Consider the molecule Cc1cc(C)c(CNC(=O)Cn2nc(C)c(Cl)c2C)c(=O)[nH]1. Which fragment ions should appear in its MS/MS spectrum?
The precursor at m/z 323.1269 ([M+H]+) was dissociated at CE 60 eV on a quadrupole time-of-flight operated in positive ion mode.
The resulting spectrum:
65.0385 3
67.0542 4
77.0386 6
79.0543 8
80.0495 11 C5H6N+
81.0569 3 C5H7N+
81.0701 5
91.0543 12
92.0494 12 C6H6N+
93.0573 77 C6H7N+
106.0652 11 C7H8N+
107.0732 14 C7H9N+
108.0811 100 C7H10N+
124.0759 3 C7H10NO+
136.0762 95 C8H10NO+
143.0376 12 C6H8ClN2+
CCS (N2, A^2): 175.9
